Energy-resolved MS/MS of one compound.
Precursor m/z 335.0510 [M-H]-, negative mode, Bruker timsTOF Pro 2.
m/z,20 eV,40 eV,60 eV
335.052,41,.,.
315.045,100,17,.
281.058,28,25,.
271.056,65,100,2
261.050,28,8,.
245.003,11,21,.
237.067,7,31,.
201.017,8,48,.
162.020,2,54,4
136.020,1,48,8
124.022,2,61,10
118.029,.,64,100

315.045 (C15H11N2O4S-) is most intense at low collision energy but is overtaken by 118.029 (C7H4NO-) at high collision energy.
Give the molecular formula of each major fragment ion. 315.045 C15H11N2O4S-, 261.050 C13H10FN2OS-, 245.003 C11H5N2O3S-, 162.020 C8H4NO3-, 136.020 C7H3FNO-, 124.022 C6H6NS-, 118.029 C7H4NO-. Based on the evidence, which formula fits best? C15H13FN2O4S. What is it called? 4-fluoro-3-[2-(oxolan-2-yl)-1,3-thiazole-5-amido]benzoic acid. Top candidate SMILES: O=C(O)c1ccc(F)c(NC(=O)c2cnc(C3CCCO3)s2)c1.
